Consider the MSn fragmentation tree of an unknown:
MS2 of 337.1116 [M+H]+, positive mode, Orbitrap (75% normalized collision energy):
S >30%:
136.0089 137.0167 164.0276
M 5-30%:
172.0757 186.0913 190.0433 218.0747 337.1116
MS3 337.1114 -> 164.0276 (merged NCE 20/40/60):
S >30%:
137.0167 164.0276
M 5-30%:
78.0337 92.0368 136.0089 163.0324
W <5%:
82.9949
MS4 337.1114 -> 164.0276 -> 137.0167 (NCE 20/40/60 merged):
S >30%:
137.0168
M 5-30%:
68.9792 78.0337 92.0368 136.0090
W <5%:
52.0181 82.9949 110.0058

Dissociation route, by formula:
C18H17N4OS+ -(C11H11NO)-> C7H6N3S+ -(CHN)-> C6H5N2S+
{"formula": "C18H16N4OS", "smiles": "c1ccc2oc(C3CCCN(c4nc5cnccc5s4)C3)nc2c1"}
